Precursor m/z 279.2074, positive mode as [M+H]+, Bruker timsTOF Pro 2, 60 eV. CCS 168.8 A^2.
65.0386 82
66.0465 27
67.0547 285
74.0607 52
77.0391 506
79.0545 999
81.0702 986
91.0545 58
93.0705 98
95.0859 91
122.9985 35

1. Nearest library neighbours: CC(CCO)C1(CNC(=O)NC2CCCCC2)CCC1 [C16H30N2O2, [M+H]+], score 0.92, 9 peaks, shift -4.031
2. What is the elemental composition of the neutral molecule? C16H26N2O2
3. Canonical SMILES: CC(=O)N1CC(NC(=O)CC(C2CCC2)C2CCC2)C1
4. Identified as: N-(1-acetylazetidin-3-yl)-3,3-dicyclobutylpropanamide
